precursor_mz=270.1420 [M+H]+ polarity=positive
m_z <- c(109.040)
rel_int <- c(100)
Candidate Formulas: C10H18F3N3O2 (-1.4 ppm), C13H17F2N3O (+2.8 ppm), C7H20ClN7O2 (-7.3 ppm), C8H20FN5O2S (+9.5 ppm); 15 CHNOPSFCl formulas within 10 ppm
Formula: C13H17F2N3O
Fragments: 109.040 C5H5N2O+
Groups: amide; piperidine; pyrazole
Smiles: Cn1ccc(C(=O)N2C3CCCC2CC(F)(F)C3)n1
Instrument: Bruker timsTOF Pro 2
Collision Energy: 40 eV
Ccs: 154.6
